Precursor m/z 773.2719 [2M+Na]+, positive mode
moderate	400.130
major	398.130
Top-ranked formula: C22H21N3OS. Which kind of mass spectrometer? Bruker timsTOF Pro 2. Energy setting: stepped 20/40/60 eV. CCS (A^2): 255.3.
